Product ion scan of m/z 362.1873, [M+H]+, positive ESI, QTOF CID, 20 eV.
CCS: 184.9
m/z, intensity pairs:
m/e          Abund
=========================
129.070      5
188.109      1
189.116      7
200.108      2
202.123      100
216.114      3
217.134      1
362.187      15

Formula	C19H24FN3O3
Smiles	CCN1CCOCC1C(=O)N1CCC(c2noc3cc(F)ccc23)CC1
